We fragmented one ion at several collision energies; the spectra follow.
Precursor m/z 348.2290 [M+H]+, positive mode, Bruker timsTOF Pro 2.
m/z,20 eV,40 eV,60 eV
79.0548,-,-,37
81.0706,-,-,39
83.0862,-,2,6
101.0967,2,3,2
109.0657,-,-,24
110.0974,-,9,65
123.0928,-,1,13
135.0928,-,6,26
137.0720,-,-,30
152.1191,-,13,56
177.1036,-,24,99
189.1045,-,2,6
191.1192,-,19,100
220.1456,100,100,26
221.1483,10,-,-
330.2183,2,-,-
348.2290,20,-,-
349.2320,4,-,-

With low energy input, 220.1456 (C12H18N3O+) is the prominent product ion; with high energy input, 191.1192 (C11H15N2O+) is.
{"formula": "C19H29N3O3", "smiles": "CCC(CC)(CO)C(=O)N1CC2CCCC2(c2nnc(C3CC3)o2)C1"}
